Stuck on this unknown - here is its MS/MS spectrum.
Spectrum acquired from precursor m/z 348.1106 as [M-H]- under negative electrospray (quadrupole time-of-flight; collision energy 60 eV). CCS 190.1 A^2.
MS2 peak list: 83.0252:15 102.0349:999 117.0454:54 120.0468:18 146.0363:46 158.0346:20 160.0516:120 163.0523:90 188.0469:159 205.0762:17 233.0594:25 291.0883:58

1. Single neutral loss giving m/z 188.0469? C9H8N2O
2. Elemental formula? C18H15N5O3
3. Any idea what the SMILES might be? Cc1nnc(-c2ccc(C(=O)Nc3ncnc4oc(C)c(C)c34)cc2)o1
